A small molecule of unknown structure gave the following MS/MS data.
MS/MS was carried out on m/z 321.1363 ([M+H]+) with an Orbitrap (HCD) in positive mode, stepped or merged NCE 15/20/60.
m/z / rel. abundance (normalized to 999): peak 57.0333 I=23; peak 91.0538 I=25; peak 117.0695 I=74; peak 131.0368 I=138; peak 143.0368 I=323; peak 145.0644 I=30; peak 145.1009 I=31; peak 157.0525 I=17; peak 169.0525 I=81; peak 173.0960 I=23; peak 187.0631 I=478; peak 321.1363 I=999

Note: [M+H]+ assumed; M = 321.1363 - 1.0073 = 320.1290 Da.
At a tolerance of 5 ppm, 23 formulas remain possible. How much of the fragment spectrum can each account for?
C16H21N2O3P +0.1 ppm, 100%
C17H21ClN2O2 -0.4 ppm, 100%
C15H17FN4O3 +1.7 ppm, 100%
C9H18FN8O2P +5.0 ppm, 100%
Fragments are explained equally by C17H21ClN2O2 and C16H21N2O3P; identified formula C17H21ClN2O2 (-0.4 ppm, RDBE 8).
Major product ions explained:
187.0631 C8H12ClN2O+, loss of C9H10O
169.0525 C8H10ClN2+, loss of C9H12O2
145.1009 C11H13+, loss of C6H9ClN2O2
145.0644 C10H9O+, loss of C7H13ClN2O
143.0368 C6H8ClN2+, loss of C11H14O2
131.0368 C5H8ClN2+, loss of C12H14O2
117.0695 C9H9+, loss of C8H13ClN2O2
The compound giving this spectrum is 1-(4-chloro-3,5-dimethyl-1H-pyrazol-1-yl)-3-(2,3-dihydro-1H-inden-5-yloxy)-2-propanol, C17H21ClN2O2, SMILES C1CCc2cc(OCC(O)Cn3nc(C)c(Cl)c3C)ccc21.
